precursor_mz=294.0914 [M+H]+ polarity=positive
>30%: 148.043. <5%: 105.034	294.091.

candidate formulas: C8H18F2NO6P (+0.5 ppm), C13H15N3O3S (+2.4 ppm), C12H20ClNO3S (-3.8 ppm), C6H15F3N5O3P (-8.0 ppm); 42 CHNOPSFCl formulas within 10 ppm
formula: C13H15N3O3S
fragments: 148.043 C5H10NO2S+
smiles: O=S1(=O)CCN(Cc2noc(-c3ccccc3)n2)CC1
instrument: Bruker timsTOF Pro 2
collision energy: 20 eV
ccs: 167.6
